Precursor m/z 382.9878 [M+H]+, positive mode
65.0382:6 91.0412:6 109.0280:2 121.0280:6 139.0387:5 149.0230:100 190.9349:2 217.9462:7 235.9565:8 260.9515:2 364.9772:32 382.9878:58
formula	C14H11IN2O3
precursor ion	C14H12IN2O3+
name	N-(5-iodo-6-methylpyridin-2-yl)-1,3-benzodioxole-5-carboxamide
smiles	c1(C(=O)Nc2ccc(I)c(C)n2)ccc2c(c1)OCO2
instrument	Orbitrap ID-X
collision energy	merged NCE 20/30/45/60
